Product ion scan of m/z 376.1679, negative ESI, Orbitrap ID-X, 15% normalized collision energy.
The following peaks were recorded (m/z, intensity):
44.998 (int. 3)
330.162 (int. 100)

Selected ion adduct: [M+HCOO]-
Give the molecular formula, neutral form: C18H22FN3O2
Resolved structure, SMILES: N(c1ncnc2c(F)c(OC)ccc12)C1CCOC2(CCCC2)C1
What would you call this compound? 8-fluoro-7-methoxy-N-{6-oxaspiro[4.5]decan-9-yl}quinazolin-4-amine
